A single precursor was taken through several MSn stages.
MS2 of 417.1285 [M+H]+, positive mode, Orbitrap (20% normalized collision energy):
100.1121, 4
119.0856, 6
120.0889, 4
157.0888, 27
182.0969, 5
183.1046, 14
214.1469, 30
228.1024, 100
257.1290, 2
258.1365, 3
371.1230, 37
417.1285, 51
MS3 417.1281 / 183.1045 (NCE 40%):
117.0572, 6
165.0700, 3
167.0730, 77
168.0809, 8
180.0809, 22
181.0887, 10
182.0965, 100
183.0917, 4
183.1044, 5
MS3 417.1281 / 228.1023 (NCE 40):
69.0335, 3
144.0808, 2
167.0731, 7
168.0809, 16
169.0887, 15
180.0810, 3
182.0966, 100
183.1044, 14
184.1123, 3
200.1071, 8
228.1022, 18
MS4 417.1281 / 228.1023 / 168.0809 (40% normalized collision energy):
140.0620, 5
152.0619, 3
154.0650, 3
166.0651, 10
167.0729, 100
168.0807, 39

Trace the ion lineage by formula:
C21H22FN2O4S+, minus C7H8FNO2S gives C14H14NO2+, minus C2H4O2 gives C12H10N+
1. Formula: C21H21FN2O4S
2. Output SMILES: CN(C1CCc2c(CC(=O)O)c3ccccc3n2C1)S(=O)(=O)c1ccc(F)cc1
